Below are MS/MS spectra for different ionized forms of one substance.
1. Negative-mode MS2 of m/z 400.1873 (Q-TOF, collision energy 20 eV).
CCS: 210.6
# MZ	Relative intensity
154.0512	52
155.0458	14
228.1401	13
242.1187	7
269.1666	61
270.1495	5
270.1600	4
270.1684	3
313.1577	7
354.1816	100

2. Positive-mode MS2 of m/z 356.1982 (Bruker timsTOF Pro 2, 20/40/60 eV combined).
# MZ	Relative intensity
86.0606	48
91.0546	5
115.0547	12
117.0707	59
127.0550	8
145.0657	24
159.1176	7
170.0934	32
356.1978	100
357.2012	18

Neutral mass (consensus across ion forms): 355.1891 from 400.1873 as [M+HCOO]-; 355.1909 from 356.1982 as [M+H]+
Formula: C20H25N3O3
Fragments: from the [M+HCOO]- precursor, 354.1816 C20H24N3O3-; 270.1600 C16H20N3O-; 270.1495 C17H20NO2-; 242.1187 C15H16NO2-; 228.1401 C15H18NO-
Smiles: c1cc(C=CCC(=O)N2CC(O)CC2c2nc(C)no2)ccc1C(C)C
